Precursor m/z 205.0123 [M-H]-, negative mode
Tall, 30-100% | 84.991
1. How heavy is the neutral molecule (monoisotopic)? 206.0191
2. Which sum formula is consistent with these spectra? C8H5F3O3
3. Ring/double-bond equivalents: 5
4. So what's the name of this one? 2-(Trifluoromethoxy)benzoic acid
5. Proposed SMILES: O=C(O)c1ccccc1OC(F)(F)F
6. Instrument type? Orbitrap ID-X
7. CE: NCE 20%
